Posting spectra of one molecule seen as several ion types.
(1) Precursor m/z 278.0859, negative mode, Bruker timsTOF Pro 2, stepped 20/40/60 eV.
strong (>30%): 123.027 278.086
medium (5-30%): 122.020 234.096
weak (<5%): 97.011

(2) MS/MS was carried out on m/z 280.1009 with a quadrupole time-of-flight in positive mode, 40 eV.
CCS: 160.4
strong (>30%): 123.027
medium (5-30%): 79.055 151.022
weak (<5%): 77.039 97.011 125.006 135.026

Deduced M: 279.0932 from 278.0859 as [M-H]-, 279.0936 from 280.1009 as [M+H]+.
Question: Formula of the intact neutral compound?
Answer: C14H17NO3S
Question: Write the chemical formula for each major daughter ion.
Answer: from the [M+H]+ precursor, 151.022 C8H7OS+, 123.027 C7H7S+, 79.055 C6H7+, 77.039 C6H5+
Question: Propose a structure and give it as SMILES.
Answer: CC1(C(=O)O)CCN(C(=O)c2sccc2C2CC2)C1
